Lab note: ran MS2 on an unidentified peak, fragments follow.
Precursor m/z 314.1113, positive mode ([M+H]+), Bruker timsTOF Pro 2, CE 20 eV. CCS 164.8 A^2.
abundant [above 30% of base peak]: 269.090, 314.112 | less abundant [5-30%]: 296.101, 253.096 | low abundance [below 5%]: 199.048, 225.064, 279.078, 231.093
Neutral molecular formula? C14H14F3N3O2. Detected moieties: amide, alcohol, aniline nitrogen, nitrile, benzene ring, piperidine, trifluoromethyl. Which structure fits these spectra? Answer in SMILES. N#Cc1cc(N2CCCC(O)(C(N)=O)C2)ccc1C(F)(F)F.
